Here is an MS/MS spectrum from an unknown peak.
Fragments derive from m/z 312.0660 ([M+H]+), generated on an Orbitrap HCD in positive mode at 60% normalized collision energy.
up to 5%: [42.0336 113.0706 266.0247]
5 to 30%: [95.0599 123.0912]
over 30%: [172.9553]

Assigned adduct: [M+H]+. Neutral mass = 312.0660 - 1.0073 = 311.0587 Da.
33 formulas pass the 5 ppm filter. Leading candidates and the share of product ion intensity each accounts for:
C9H14FN3O6S 0.0 ppm, 100%
C13H15ClN3O2P -1.0 ppm, 100%
C14H15Cl2N3O -1.6 ppm, 100%
C8H12F2N5O4P -2.5 ppm, 100%
C9H12ClF2N5O3 -3.1 ppm, 100%
Tied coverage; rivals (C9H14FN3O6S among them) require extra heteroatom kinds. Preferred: C14H15Cl2N3O, -1.6 ppm, RDBE 8.
Assign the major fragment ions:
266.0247 C12H10Cl2N3+, loss of C2H6O
172.9553 C7H3Cl2O+, loss of C7H13N3
123.0912 C7H11N2+, loss of C7H5Cl2NO
95.0599 C5H7N2+, loss of C9H9Cl2NO
Matched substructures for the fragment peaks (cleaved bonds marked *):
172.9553 *C(=O)c1c(Cl)cccc1Cl
123.0912 *c1c(C)nn(CC)c1C
95.0599 *c1c(C)nn(*)c1C
The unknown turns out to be 2,6-dichloro-N-(1-ethyl-3,5-dimethyl-1H-pyrazol-4-yl)benzamide; its formula is C14H15Cl2N3O and its SMILES is CCn1nc(C)c(NC(=O)c2c(Cl)cccc2Cl)c1C.
